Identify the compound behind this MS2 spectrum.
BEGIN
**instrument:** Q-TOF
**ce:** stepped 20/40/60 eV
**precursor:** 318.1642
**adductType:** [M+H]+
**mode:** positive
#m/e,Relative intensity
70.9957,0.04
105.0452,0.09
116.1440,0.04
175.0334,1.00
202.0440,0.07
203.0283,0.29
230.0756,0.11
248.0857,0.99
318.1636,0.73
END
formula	C17H23N3OS
name	N-ethyl-N-(3-methylbutan-2-yl)-2-[2-(pyridin-2-yl)-1,3-thiazol-4-yl]acetamide
smiles	CCN(C(=O)Cc1csc(-c2ccccn2)n1)C(C)C(C)C
